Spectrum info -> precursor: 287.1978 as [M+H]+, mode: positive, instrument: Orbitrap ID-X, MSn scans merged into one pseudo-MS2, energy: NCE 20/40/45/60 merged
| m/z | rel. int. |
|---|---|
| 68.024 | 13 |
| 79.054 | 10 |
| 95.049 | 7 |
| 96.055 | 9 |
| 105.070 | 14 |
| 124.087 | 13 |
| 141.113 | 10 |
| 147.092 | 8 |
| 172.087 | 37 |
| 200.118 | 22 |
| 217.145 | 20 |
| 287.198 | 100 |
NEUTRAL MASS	286.1906
FORMULA	C15H22N6
PRECURSOR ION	C15H23N6+
SMILES	CCNc1nc(NCC)nc(Nc2ccc(C)c(C)c2)n1
